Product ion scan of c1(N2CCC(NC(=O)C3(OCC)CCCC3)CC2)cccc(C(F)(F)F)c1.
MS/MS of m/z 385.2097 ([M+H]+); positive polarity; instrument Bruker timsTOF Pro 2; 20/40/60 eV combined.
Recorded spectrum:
MAJOR (above 30% of base peak): 385.2106 228.1005 | MODERATE (5-30%): 339.1690 271.1066 226.0848 95.0501 174.0534 85.0658
